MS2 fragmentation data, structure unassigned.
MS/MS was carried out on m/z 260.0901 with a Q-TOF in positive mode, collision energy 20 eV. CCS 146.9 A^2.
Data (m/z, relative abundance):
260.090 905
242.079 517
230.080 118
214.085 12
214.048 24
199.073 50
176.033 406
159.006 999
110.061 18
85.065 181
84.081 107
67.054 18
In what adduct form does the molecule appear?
[M+H]+
Precursor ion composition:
C12H13F3NO2+
Top-ranked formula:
C12H12F3NO2
Canonical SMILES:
CC1OCCC1NC(=O)c1c(F)ccc(F)c1F
